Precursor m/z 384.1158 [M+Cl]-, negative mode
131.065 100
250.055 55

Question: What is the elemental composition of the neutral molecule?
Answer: C17H23N3O3S
Question: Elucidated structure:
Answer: CCN=C1SC(C(=O)Nc2cccc(OCC)c2)CC(=O)N1CC
Question: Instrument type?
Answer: Orbitrap ID-X
Question: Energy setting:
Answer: merged NCE 15/20/60
